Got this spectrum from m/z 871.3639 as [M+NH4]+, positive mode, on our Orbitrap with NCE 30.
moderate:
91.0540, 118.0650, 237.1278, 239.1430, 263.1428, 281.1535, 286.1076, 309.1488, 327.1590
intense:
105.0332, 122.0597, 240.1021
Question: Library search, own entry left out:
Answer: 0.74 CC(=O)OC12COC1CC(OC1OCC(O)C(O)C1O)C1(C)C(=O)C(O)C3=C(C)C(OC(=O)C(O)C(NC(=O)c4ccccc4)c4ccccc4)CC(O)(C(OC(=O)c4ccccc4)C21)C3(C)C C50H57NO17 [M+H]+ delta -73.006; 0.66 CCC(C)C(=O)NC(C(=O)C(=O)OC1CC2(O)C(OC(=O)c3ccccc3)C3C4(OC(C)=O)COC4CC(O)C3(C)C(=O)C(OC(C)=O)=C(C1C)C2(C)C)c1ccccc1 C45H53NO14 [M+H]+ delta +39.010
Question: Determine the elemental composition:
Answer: C47H51NO14
Question: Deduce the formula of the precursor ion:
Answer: C47H55N2O14+
Question: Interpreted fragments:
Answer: 286.1076 C16H16NO4+, 240.1021 C15H14NO2+, 122.0597 C7H8NO+, 105.0332 C7H5O+, 91.0540 C7H7+
